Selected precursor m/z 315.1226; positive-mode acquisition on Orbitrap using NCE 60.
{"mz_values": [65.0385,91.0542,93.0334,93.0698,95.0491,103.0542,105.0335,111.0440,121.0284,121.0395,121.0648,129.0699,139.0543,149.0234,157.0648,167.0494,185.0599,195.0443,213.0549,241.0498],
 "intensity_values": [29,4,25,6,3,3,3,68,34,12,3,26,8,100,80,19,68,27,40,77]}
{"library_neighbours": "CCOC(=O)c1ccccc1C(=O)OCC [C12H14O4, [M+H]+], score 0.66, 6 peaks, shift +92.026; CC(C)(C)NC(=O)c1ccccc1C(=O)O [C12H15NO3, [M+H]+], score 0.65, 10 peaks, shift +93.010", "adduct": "[M+H]+", "candidate_formulas": "C18H18O5 (-0.3 ppm), C19H22S2 (-3.1 ppm), C13H18F4O4 (+3.8 ppm), C13H27ClO2S2 (+3.9 ppm), C15H19FO6 (-4.0 ppm); 26 CHNOPSFCl formulas within 5 ppm", "formula": "C18H18O5", "diagnostic_ions": "105.0335 = benzoyl", "smiles": "CCOc1ccc(C(=O)c2ccccc2C(=O)O)cc1OCC", "name": "2-(3,4-diethoxybenzoyl)benzoic Acid"}
